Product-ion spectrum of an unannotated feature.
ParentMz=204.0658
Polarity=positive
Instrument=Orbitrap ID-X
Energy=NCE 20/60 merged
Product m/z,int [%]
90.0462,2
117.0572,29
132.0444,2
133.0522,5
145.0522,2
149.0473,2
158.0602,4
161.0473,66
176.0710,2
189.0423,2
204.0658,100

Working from [M+H]+: M = 204.0658 - 1.0073 = 203.0585 Da.
At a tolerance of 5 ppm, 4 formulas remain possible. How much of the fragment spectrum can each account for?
C11H9NO3 +1.4 ppm, 100%
C9H11F2NS +2.4 ppm, 29%
C6H12F3NOS -3.2 ppm, 0%
C8H10FNO4 -4.2 ppm, 2%
Under C11H9NO3, m/z 161.0473 reads as C9H7NO2+; under C9H11F2NS it has no valid formula.
Note: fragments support C11H9NO3 best. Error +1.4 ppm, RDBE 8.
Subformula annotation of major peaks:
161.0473 C9H7NO2+, loss of C2H3O
158.0602 C10H8NO+, loss of formic acid (or H2O + CO) (CH2O2)
117.0572 C8H7N+, loss of C3H3O3
Fragment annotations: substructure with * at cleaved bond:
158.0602 *c1ccnc2ccc(OC)cc12
Record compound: Quininic acid [C11H9NO3] COc1ccc2nccc(C(=O)O)c2c1
How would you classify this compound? Quinolines and derivatives / Quinoline carboxylic acids
